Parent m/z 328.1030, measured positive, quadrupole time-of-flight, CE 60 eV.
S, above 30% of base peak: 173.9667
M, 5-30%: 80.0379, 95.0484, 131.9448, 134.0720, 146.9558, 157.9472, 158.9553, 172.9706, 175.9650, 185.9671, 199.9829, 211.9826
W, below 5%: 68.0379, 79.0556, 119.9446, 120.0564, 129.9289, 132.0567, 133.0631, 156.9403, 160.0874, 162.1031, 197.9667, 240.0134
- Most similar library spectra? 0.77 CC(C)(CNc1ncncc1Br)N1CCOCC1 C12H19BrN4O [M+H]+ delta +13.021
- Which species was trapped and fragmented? [M+H]+
- Molecular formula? C14H22BrN3O
- Substructure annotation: alcohol, piperidine, pyrimidine, aryl bromide
- Structural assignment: CC(C)(C)C1CCC(CO)N(c2ncncc2Br)C1
